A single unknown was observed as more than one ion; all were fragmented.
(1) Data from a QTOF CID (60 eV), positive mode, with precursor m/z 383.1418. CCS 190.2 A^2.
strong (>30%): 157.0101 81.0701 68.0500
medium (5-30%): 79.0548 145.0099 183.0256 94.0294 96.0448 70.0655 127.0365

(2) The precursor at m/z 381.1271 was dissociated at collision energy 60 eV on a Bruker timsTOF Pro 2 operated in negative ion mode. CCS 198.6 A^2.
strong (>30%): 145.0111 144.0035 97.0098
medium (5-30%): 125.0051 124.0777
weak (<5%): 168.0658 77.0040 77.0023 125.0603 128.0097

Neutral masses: 382.1345 from 383.1418 as [M+H]+, 382.1344 from 381.1271 as [M-H]-.
- Suggest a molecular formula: C18H20F2N2O5
- For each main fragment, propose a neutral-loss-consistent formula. from the [M+H]+ precursor, 157.0101 C7H3F2O2+; 145.0099 C6H3F2O2+; 81.0701 C6H9+; 79.0548 C6H7+; 68.0500 C4H6N+
- Canonical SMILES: O=C(O)C1CCC(NC(=O)N2CC3Oc4c(F)ccc(F)c4OC3C2)CC1
